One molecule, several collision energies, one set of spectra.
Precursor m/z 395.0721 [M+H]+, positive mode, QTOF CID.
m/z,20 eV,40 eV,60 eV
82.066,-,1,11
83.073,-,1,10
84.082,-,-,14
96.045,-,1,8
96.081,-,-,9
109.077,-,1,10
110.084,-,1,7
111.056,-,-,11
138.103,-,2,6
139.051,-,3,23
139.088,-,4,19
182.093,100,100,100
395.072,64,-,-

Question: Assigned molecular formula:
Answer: C16H19BrN4O3
Question: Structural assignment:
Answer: Cc1ccc(NC(=O)CN2CCCC(c3n[nH]c(=O)o3)C2)c(Br)c1
